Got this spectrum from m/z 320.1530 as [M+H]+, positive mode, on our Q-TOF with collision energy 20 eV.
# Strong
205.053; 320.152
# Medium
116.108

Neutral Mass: 319.1445
Formula: C15H18FN5O2
Smiles: CCC1COCCN1C(=O)Nc1ccn(-c2ncccc2F)n1
